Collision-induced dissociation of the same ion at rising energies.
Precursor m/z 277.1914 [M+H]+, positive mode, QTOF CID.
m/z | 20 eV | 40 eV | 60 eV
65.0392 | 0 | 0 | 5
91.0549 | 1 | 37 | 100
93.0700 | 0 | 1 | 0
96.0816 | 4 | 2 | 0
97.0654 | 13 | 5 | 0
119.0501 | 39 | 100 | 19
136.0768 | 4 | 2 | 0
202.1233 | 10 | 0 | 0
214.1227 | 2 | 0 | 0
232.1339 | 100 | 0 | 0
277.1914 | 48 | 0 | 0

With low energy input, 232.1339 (C14H18NO2+) is the prominent product ion; with high energy input, 91.0549 (C7H7+) is.
Annotate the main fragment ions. 232.1339 C14H18NO2+; 119.0501 C8H7O+; 97.0654 C6H9O+; 91.0549 C7H7+. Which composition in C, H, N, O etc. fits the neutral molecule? C16H24N2O2. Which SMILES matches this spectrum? Cc1ccccc1C(=O)NCC1(N(C)C)CCOCC1.
